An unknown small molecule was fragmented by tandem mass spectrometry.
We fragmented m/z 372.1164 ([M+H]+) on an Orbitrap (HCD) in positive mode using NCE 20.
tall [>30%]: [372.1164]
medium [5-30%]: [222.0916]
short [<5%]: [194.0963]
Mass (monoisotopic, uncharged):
371.1092
Which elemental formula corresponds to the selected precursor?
C22H18N3OS+
Suggest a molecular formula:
C22H17N3OS
What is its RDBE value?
16
Substructures:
benzene ring; imidazole; thiazole
Structure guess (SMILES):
Cc1cc(C=c2sc3nc4ccccc4n3c2=O)c(C)n1-c1ccccc1
Name:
ITX3
